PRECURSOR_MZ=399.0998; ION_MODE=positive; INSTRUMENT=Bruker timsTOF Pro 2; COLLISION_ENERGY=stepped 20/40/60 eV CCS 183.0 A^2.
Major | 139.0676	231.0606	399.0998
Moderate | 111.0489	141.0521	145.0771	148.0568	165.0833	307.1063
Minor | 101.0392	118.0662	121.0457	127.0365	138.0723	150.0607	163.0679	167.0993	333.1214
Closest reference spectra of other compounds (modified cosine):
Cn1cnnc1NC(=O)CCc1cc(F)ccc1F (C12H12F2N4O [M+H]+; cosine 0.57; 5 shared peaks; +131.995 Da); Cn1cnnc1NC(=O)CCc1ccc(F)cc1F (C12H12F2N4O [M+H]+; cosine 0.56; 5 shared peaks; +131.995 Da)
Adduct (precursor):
[M+H]+
Exact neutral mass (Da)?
398.0912
Which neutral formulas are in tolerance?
C15H25Cl2N2O4P (-0.9 ppm), C18H17F3N2O3S (+3.3 ppm), C13H15F5N6OS (-5.8 ppm), C10H25ClFN4O5PS (-7.7 ppm); 215 CHNOPSFCl formulas within 10 ppm
Deduce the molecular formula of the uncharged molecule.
C18H17F3N2O3S
Fragment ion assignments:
307.1063 C16H14F3N2O+
Resolved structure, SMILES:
C1CCS(=O)(=O)N1c1ccc(F)c(NC(=O)CCc2c(F)cccc2F)c1
